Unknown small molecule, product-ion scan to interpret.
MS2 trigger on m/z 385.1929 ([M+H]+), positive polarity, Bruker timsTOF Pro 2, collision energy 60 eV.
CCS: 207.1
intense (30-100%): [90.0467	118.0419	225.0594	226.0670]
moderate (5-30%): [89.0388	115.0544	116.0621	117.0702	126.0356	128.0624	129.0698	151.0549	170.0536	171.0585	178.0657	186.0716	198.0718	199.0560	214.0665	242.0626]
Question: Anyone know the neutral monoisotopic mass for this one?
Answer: 384.1849
Question: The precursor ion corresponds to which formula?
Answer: C22H26FN2O3+
Question: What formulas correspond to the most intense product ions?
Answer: 226.0670 C14H9FNO+; 225.0594 C14H8FNO+; 198.0718 C13H9FN+; 118.0419 C8H6O+; 90.0467 C7H6+
Question: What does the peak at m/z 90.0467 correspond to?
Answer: C7H6+
Question: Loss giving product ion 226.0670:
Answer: C8H17NO2
Question: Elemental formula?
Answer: C22H25FN2O3
Question: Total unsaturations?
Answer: 11
Question: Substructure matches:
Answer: amide, tertiary amine, benzene ring, morpholine, aryl fluoride
Question: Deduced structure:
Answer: O=C(Nc1cc(F)ccc1OCC1CC1)c1ccc(CN2CCOCC2)cc1
Question: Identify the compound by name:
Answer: N-[2-(cyclopropylmethoxy)-5-fluorophenyl]-4-[(morpholin-4-yl)methyl]benzamide
